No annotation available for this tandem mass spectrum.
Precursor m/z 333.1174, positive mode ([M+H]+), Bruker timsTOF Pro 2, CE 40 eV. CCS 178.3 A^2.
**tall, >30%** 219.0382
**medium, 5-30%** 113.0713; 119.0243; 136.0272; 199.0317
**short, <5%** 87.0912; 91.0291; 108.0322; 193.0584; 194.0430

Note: [M+H]+ assumed; M = 333.1174 - 1.0073 = 332.1101 Da.
Elemental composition C13H15F3N4O3 (+1.5 ppm, RDBE 7), picked from 73 formulas within 10 ppm.
Reading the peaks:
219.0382 C8H6F3N2O2+, loss of C5H10N2O
199.0317 C8H5F2N2O2+, loss of C5H11FN2O
193.0584 C7H8F3N2O+, loss of C6H8N2O2
136.0272 C6H4N2O2+, loss of C7H12F3N2O
119.0243 C6H3N2O+, loss of C7H13F3N2O2
113.0713 C5H9N2O+, loss of C8H7F3N2O2
Fragment-to-structure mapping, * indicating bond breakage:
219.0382 *C(=O)Nc1ccnc(OCC(F)(F)F)c1
193.0584 *Nc1ccnc(OCC(F)(F)F)c1
136.0272 *Oc1cc(NC(*)=O)ccn1
119.0243 *C(=O)Nc1ccnc(*)c1
Annotation: CC1C(=O)NCCN1C(=O)Nc1ccnc(OCC(F)(F)F)c1, C13H15F3N4O3
